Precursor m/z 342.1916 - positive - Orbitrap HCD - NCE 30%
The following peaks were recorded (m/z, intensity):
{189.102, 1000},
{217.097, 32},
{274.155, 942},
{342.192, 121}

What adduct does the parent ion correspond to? [M+H]+. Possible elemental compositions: C10H27N7O4S (-0.6 ppm), C15H29F2NO3S (+2.1 ppm), C18H23N5O2 (-2.5 ppm), C12H28ClN5O4 (+3.9 ppm), C16H22F3N5 (+4.7 ppm); 16 CHNOPSFCl formulas within 5 ppm. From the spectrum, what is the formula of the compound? C18H23N5O2. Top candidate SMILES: O=C(CN1CCN(c2ccc(C)cc2)C1=O)NCCCn1ccnc1.
